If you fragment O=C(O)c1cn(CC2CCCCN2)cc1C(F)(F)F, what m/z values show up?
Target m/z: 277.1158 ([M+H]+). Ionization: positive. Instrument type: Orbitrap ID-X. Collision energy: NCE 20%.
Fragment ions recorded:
> 84.080 / 8
> 98.096 / 100
> 174.036 / 6
> 213.120 / 4
> 235.107 / 11
> 237.103 / 39
> 257.109 / 65
> 277.116 / 58
